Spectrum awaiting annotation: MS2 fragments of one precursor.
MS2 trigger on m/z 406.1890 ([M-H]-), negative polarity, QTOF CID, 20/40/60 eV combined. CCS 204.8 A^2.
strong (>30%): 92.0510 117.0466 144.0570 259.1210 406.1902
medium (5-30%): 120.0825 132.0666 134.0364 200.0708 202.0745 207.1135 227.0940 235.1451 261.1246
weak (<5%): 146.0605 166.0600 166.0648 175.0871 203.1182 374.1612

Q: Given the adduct [M-H]-, what is the neutral mass? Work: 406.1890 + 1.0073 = 407.1963 Da.
Formula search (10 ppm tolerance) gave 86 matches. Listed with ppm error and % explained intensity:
C22H25N5O3 +1.3 ppm, 100%
C19H26FN5O4 -1.5 ppm, 100%
C20H30N3O4P -2.7 ppm, 99%
C17H26ClN9O +3.4 ppm, 100%
C16H26N9O2P +3.9 ppm, 100%
Coverage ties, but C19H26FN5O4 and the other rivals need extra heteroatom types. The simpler C22H25N5O3 is right (+1.3 ppm; RDBE 13).
Explaining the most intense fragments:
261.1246 C14H17N2O3-, loss of C8H7N3
259.1210 C13H15N4O2-, loss of C9H9NO
227.0940 C12H11N4O-, loss of C10H13NO2
200.0708 C12H10NO2-, loss of C10H14N4O
144.0570 C8H6N3-, loss of C14H18N2O3
Substructures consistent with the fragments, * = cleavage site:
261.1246 *C(=O)N(CCOC)CC(=O)Nc1cccc(C)c1C
259.1210 *CN(CCOC)C(=O)c1cnn(-c2ccccc2)n1
227.0940 *CCN(C*)C(=O)c1cnn(-c2ccccc2)n1
144.0570 *c1cnn(-c2ccccc2)n1
We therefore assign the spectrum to COCCN(CC(=O)Nc1cccc(C)c1C)C(=O)c1cnn(-c2ccccc2)n1, a compound of formula C22H25N5O3.
Positional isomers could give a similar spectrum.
